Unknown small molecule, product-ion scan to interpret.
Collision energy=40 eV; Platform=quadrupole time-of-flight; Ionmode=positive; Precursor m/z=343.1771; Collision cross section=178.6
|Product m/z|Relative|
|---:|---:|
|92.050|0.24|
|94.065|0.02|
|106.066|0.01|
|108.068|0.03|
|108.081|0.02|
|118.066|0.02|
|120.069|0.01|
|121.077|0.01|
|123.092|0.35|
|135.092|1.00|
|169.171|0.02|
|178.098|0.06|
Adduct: [M+H]+
Fragments: 178.098 C9H12N3O+, 135.092 C8H11N2+, 123.092 C7H11N2+, 92.050 C6H6N+
Formula: C18H22N4O3
Groups: aniline nitrogen, urea, benzene ring, pyridine
Smiles: CN(C)c1ncccc1CNC(=O)NCC1COc2ccccc2O1
